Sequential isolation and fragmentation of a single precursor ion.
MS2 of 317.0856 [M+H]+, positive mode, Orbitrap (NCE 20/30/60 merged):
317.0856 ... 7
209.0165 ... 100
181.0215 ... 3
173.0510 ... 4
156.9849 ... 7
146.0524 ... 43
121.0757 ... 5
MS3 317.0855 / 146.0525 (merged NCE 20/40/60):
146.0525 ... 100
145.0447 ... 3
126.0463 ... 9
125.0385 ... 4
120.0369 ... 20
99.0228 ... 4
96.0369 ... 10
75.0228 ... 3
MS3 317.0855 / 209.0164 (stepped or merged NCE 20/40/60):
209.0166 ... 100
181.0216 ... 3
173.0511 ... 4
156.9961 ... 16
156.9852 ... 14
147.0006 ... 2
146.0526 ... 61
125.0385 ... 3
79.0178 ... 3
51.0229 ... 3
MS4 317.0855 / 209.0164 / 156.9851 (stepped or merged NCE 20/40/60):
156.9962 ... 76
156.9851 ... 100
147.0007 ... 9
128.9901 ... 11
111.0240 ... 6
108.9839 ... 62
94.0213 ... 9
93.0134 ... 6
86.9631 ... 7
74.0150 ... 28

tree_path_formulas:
C17H15ClFN2O+, minus C7H8ClN2O gives C10H7F+
C17H15ClFN2O+, minus C6H8N2 gives C11H7ClFO+
Q: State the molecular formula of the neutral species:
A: C17H14ClFN2O
Q: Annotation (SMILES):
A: C(NCc1ccc(-c2ccc(F)c(Cl)c2)o1)c1ccncc1
